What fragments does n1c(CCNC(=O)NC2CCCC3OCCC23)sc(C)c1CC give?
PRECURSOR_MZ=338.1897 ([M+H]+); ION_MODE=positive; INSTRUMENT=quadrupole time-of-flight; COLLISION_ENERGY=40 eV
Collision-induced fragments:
197.075 | 100 C9H13N2OS+; 154.069 | 68 C8H12NS+; 142.070 | 31 C7H12NS+; 171.096 | 10 C8H15N2S+; 141.062 | 7 C7H11NS+; 139.046 | 2 C7H9NS+
Collision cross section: 184.7
